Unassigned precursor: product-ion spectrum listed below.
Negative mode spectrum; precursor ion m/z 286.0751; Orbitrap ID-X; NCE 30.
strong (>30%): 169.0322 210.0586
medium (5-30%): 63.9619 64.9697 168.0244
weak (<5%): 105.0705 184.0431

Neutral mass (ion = [M-H]-): 286.0751 + 1.0073 = 287.0824 Da.
For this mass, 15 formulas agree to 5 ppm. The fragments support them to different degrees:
C10H19F2NO2S2 -0.5 ppm, 10%
C12H17NO5S -1.3 ppm, 100%
C13H10FN5O2 +1.8 ppm, 58%
C10H11F2N5O3 -2.2 ppm, 90%
The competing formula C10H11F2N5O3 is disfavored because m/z 63.9619, explained by C12H17NO5S as O2S-, is not a subformula ion of it.
C12H17NO5S is favoured by the fragmentation data (-1.3 ppm; RDBE 5).
Taking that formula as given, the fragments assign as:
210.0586 C10H12NO2S-, loss of C2H4O3
184.0431 C8H10NO2S-, loss of C4H6O3
169.0322 C8H9O2S-, loss of C4H7NO3
168.0244 C8H8O2S-, loss of C4H8NO3
105.0705 C8H9-, loss of C4H7NO5S
64.9697 HO2S-, loss of C12H15NO3
63.9619 O2S-, loss of C12H16NO3
Assign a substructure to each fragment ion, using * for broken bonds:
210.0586 *CC(*)NS(=O)(=O)c1ccc(C)cc1C
184.0431 *NS(=O)(=O)c1ccc(C)cc1C
169.0322 *S(=O)(=O)c1ccc(C)cc1C
168.0244 *S(=O)(=O)c1ccc(C)cc1C
Spectrum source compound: COCC(NS(=O)(=O)c1ccc(C)cc1C)C(=O)O, C12H17NO5S.
Alternative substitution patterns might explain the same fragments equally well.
